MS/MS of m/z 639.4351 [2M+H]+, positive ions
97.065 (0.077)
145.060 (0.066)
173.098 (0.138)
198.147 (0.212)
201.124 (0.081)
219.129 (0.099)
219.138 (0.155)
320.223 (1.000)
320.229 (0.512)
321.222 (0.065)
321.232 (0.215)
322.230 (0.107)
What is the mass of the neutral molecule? 319.2147. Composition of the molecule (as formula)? C19H29NO3. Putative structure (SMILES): CCOc1ccc(C2(CNC(=O)CC(C)C)CCOCC2)cc1. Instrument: Bruker timsTOF Pro 2. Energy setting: 20/40/60 eV combined. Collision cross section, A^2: 275.1.
